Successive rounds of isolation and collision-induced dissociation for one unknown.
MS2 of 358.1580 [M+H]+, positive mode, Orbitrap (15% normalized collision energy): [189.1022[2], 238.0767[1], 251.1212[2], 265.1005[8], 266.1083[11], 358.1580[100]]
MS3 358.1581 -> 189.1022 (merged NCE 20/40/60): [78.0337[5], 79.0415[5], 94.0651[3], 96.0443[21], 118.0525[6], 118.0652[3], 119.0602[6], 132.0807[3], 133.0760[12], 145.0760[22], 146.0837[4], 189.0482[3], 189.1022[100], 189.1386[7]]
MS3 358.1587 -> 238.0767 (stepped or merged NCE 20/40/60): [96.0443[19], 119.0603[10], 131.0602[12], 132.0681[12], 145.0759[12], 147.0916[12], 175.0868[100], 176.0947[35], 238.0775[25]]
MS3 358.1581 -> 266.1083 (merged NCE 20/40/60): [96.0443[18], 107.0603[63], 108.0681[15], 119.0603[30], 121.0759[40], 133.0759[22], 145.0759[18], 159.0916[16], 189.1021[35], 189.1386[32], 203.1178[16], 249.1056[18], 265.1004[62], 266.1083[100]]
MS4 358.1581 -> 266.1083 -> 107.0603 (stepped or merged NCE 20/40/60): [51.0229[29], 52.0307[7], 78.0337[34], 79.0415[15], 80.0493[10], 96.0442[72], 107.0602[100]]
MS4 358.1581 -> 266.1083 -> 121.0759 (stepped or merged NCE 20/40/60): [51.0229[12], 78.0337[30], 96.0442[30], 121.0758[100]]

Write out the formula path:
C19H24N3O2S+ -(C8H11NOS)-> C11H13N2O+
C19H24N3O2S+ -(C8H10N)-> C11H14N2O2S+
C19H24N3O2S+ -(C6H6N)-> C13H18N2O2S+ -(C7H11O2S)-> C6H7N2+
C19H24N3O2S+ -(C6H6N)-> C13H18N2O2S+ -(C6H9O2S)-> C7H9N2+
- What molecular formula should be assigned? C19H23N3O2S
- SMILES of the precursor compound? C1CC2(CCS1(=O)=Nc1ccccc1)CN(c1ccccn1)CCO2
